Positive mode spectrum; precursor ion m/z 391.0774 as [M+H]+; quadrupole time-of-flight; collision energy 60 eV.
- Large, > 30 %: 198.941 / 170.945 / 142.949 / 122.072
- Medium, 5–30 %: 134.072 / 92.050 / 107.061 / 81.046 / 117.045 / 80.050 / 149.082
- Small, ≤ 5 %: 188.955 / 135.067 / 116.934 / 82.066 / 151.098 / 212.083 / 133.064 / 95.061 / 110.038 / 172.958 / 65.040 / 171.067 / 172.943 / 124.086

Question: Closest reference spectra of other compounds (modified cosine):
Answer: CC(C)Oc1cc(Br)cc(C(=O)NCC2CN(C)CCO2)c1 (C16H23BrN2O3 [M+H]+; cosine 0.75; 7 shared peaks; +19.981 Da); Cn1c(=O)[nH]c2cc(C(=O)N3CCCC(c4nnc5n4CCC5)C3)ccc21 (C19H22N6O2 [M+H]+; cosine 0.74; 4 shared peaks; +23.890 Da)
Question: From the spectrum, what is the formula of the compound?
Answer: C17H19BrN4O2
Question: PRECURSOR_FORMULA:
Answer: C17H20BrN4O2+
Question: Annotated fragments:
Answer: 198.941 C7H4BrO2+, 170.945 C6H4BrO+, 142.949 C5H4Br+
Question: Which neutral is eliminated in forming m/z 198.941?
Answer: C10H16N4
Question: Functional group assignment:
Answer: amide, benzene ring, pyrimidine, aryl bromide
Question: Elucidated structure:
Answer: O=C(c1cc(Br)cc(OC(C)C)c1)N1CCc2nc(N)ncc2C1
